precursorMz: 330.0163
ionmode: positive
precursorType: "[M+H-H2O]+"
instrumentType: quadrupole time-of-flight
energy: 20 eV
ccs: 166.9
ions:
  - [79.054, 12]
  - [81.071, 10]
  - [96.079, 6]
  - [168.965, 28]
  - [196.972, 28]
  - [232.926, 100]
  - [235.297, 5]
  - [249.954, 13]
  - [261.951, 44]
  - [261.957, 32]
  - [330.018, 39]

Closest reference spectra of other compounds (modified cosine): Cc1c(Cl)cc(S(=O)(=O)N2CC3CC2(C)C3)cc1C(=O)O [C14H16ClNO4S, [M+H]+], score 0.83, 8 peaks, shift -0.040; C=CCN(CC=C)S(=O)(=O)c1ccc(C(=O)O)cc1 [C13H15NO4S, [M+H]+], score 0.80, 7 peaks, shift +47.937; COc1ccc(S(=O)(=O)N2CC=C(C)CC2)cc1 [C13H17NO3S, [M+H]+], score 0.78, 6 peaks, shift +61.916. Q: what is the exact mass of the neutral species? 347.0191. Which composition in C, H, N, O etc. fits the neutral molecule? C13H18BrNO3S. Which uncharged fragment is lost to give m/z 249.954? C6H8. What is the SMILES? Brc1ccc(C)cc1S(=O)(=O)NCC1CCCC1O.
